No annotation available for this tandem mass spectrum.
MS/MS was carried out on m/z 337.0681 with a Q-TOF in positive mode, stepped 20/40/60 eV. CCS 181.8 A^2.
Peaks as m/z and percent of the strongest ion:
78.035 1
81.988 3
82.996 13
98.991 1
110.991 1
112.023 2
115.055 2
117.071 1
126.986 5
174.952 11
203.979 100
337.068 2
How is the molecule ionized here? [M+H]+
State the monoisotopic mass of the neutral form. 336.0602
Which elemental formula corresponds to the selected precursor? C15H17N2O3S2+
Which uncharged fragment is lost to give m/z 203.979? C9H11N
State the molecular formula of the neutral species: C15H16N2O3S2
Index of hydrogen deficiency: 9
Structure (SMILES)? CNS(=O)(=O)c1csc(C(=O)NC2(c3ccccc3)CC2)c1
Name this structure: 4-(methylsulfamoyl)-N-(1-phenylcyclopropyl)thiophene-2-carboxamide
